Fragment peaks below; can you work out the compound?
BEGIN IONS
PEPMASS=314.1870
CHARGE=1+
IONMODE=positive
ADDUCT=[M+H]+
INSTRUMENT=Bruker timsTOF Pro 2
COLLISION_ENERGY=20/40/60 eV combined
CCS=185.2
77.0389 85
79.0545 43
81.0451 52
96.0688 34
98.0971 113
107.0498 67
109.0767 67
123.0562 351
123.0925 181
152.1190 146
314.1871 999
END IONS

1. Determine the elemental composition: C18H23N3O2
2. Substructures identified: amide; benzene ring; piperidine; pyrazole
3. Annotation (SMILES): Cc1cc(C(=O)N2CCC(COc3ccccc3)CC2)n(C)n1
